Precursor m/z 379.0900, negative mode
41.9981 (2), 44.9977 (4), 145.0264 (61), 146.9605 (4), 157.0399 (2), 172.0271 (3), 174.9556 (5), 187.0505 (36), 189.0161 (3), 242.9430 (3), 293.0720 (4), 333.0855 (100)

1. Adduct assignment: [M+HCOO]-
2. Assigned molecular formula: C17H13F3N2O2
3. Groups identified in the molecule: amide; lactam; benzene ring; trifluoromethyl
4. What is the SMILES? CN1C(=O)Cc2cc(NC(=O)c3ccccc3C(F)(F)F)ccc21
5. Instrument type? Orbitrap ID-X
6. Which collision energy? stepped or merged NCE 15/20/60
